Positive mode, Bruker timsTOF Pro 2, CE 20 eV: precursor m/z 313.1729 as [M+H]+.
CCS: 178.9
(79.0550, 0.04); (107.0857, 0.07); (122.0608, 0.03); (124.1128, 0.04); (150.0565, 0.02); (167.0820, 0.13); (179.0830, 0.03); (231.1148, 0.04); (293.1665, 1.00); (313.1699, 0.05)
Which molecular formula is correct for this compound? C16H22F2N2O2. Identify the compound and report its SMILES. O=C(NCCC1CCC(F)(F)CC1)c1onc2c1CCCC2. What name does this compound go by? N-[2-(4,4-difluorocyclohexyl)ethyl]-4,5,6,7-tetrahydro-2,1-benzoxazole-3-carboxamide.
